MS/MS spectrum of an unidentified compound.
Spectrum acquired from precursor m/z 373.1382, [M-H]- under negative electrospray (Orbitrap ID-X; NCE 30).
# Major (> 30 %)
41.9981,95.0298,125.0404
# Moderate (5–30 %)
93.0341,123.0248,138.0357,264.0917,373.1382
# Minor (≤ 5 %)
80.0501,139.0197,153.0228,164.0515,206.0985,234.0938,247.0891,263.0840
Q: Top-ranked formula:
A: C20H20F2N2O3
Q: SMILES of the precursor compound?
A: O=C(NOCc1ccc(F)cc1)C1CCCN(C(=O)c2ccc(F)cc2)C1
